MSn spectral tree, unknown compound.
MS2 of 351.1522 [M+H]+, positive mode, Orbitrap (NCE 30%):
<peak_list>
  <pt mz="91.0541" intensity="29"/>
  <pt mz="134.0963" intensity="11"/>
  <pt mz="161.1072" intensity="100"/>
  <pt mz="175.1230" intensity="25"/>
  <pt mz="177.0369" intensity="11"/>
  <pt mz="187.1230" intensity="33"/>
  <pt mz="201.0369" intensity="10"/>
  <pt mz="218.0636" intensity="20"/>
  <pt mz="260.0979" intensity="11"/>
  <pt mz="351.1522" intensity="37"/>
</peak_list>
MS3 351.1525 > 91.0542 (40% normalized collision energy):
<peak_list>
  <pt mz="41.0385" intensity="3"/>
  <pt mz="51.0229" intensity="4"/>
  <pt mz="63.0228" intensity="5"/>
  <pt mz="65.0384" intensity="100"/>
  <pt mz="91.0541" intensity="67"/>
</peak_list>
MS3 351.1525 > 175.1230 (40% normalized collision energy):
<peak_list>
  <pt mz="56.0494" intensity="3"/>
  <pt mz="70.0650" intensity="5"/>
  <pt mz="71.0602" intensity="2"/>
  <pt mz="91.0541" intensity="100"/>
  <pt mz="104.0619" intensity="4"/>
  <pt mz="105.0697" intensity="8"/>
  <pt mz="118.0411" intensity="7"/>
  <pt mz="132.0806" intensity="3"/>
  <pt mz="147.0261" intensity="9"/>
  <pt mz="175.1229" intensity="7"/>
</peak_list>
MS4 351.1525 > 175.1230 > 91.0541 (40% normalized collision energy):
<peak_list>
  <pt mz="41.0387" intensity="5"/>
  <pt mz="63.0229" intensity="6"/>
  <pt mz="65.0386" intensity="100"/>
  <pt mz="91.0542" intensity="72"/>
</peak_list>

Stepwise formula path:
C21H23N2OS+ -(C14H16N2OS)-> C7H7+
C21H23N2OS+ -(C10H8OS)-> C11H15N2+ -(C4H8N2)-> C7H7+
Question: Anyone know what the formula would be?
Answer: C21H22N2OS
Question: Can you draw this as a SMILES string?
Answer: Cc1ccc2scc(N3CCN(Cc4ccccc4)CC3)c(=O)c2c1
